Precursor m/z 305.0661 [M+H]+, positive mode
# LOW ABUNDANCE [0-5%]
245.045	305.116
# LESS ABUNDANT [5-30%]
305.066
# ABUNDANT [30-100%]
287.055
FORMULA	C15H12O7
RDBE	10
SMILES	COc1cc2oc3c(c(=O)c2c(C(=O)O)c1O)COC(C)=C3
NAME	8-hydroxy-7-methoxy-3-methyl-10-oxo-1H-pyrano[4,3-b]chromene-9-carboxylic acid
INSTRUMENT	Orbitrap ID-X
COLLISION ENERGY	15% (normalized)
